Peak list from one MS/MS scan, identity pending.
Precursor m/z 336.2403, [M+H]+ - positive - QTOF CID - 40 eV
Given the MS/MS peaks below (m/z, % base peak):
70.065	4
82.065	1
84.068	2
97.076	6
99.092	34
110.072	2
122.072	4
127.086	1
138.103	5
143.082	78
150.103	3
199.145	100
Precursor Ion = C17H30N5O2+
Fragments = 199.145 C10H19N2O2+, 143.082 C6H11N2O2+, 99.092 C5H11N2+
Formula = C17H29N5O2
Rdbe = 6
Smiles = CC(C)COC(=O)N1CCN(Cc2nnc(C3CCC3)n2C)CC1
